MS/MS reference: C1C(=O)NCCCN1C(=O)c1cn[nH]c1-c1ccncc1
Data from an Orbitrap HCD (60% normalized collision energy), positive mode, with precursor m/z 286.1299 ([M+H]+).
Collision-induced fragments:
msms = [(44.0493,31,"C2H6N+"),(89.0382,8),(105.0444,5),(116.0492,48),(144.0442,5),(145.0394,2,"C8H5N2O+"),(145.0634,2,"C8H7N3+"),(172.0505,100,"C9H6N3O+")]
